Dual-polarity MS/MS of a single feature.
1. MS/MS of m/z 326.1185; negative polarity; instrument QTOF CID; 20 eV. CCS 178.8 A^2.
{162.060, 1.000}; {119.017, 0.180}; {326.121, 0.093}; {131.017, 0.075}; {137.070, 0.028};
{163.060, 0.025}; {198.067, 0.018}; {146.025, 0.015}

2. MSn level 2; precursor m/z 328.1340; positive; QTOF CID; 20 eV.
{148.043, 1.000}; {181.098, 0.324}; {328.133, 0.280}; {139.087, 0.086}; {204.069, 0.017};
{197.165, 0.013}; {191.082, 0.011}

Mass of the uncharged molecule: 327.1258 from 326.1185 as [M-H]-, 327.1267 from 328.1340 as [M+H]+.
FORMULA: C14H21N3O4S
FRAGMENTS: from the [M+H]+ precursor, 181.098 C9H13N2O2+, 148.043 C5H10NO2S+, 139.087 C7H11N2O+
SMILES: COc1ncc(C)cc1NC(=O)CC1CS(=O)(=O)CCN1C
